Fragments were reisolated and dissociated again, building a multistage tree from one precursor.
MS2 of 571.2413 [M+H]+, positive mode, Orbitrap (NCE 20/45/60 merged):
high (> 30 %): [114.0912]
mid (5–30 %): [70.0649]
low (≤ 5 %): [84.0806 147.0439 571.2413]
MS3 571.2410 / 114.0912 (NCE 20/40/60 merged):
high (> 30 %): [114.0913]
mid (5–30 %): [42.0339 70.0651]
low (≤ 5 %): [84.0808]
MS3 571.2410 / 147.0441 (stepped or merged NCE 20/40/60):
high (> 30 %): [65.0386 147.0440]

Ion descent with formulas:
C29H31N8O5+, minus C23H19N7O4 gives C6H12NO+
C29H31N8O5+, minus C20H24N8O3 gives C9H7O2+
State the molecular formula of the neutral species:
C29H30N8O5
Output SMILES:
N(C(=O)c1ccc(OCCN2CCOCC2)cc1)c1cccc(Oc2cc3c(cn2)nc(-c2nonc2N)n3CC)c1
